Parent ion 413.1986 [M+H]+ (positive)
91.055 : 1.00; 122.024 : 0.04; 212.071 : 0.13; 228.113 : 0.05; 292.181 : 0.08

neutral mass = 412.1899
candidate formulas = C10H28F3N8O4P (-2.4 ppm), C25H24N4O2 (+3.4 ppm), C12H29FN10OS2 (-9.2 ppm), C19H27ClF2N6 (-9.8 ppm); 111 CHNOPSFCl formulas within 10 ppm
formula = C25H24N4O2
precursor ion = C25H25N4O2+
smiles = O=C(c1ccc(OCc2ccccc2)nc1)N1CCC(c2nc3ccccc3[nH]2)CC1
instrument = Bruker timsTOF Pro 2
collision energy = 40 eV
ccs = 208.8
